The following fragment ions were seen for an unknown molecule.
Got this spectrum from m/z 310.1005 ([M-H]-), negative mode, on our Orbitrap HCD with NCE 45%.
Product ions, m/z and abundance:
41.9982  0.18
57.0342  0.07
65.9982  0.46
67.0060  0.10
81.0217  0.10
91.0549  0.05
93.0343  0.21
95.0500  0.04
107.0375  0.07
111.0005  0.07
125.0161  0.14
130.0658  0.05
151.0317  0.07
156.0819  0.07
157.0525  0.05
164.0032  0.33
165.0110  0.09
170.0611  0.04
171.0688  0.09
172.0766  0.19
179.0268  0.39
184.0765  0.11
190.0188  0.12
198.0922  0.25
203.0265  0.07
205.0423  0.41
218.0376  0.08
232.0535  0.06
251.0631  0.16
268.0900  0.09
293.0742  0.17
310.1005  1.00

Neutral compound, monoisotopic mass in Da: 311.1077
Precursor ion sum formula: C19H17ClNO-
List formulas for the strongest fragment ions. 293.0742 C19H14ClO-, 205.0423 C12H10ClO-, 198.0922 C13H12NO-, 179.0268 C10H8ClO-, 172.0766 C11H10NO-, 164.0032 C9H5ClO-, 93.0343 C6H5O-, 65.9982 C3NO-
Looking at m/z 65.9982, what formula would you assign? C3NO-
Which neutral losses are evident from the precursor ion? H3N (ammonia) to 293.0742
What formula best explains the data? C19H18ClNO
Sum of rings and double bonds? 11
Present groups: ketone, benzene ring, aryl chloride
Identify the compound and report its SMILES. O=C1C=C(NCc2ccccc2)CC(c2ccc(Cl)cc2)C1
Name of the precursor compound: 3-(benzylamino)-5-(4-chlorophenyl)cyclohex-2-en-1-one
